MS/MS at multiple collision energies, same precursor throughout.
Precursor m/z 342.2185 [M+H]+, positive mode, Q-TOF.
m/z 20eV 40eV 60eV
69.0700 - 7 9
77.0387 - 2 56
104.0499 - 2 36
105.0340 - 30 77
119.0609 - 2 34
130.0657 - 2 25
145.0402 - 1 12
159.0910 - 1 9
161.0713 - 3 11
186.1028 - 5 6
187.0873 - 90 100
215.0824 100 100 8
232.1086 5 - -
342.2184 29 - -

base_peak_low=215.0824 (C12H11N2O2+); base_peak_high=187.0873 (C11H11N2O+)
Determine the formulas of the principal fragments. 215.0824 C12H11N2O2+, 187.0873 C11H11N2O+, 161.0713 C9H9N2O+, 145.0402 C8H5N2O+, 119.0609 C7H7N2+, 77.0387 C6H5+. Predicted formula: C20H27N3O2. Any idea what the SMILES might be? O=C(CCCc1nnc(-c2ccccc2)o1)NC1CCCCCCC1.
